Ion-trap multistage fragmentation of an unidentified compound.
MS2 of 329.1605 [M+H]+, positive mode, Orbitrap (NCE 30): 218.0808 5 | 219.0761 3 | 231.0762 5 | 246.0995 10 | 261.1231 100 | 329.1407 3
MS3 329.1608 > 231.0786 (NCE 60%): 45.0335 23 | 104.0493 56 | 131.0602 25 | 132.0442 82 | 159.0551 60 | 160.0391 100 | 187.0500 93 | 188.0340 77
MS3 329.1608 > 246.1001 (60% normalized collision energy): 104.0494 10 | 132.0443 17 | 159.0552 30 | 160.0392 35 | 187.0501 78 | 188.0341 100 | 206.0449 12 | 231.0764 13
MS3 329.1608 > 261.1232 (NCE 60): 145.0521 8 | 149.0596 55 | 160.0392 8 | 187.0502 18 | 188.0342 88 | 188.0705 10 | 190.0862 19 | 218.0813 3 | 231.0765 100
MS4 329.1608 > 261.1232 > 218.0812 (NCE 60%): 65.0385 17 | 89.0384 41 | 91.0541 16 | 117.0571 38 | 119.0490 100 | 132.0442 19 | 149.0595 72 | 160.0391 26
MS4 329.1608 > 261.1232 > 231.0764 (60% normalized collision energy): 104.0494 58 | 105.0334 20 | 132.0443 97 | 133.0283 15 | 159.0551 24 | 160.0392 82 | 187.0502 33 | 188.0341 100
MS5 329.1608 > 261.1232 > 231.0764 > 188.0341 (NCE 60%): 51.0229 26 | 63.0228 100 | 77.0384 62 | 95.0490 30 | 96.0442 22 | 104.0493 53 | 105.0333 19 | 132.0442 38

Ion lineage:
C17H21N4O3+ -(C4H7N2)-> C13H14N2O3+
C17H21N4O3+ -(C3H4N2)-> C14H17N2O3+ -(C2H5N)-> C12H12NO3+
C17H21N4O3+ -(C3H4N2)-> C14H17N2O3+ -(C2H6)-> C12H11N2O3+ -(C2H5N)-> C10H6NO3+
1. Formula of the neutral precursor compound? C17H20N4O3
2. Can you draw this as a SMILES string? COc1ccc(OC)c2c1cc(C(=O)NCCn1ccnc1)n2C
